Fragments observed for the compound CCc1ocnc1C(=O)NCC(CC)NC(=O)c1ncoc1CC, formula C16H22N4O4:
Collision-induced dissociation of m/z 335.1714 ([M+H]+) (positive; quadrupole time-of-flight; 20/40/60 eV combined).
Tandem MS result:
strong (>30%): 124.0397 195.1134
medium (5-30%): 123.0555 141.0663 194.1292 317.1613 335.1720
weak (<5%): 68.0135 153.0666
CCS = 181.1
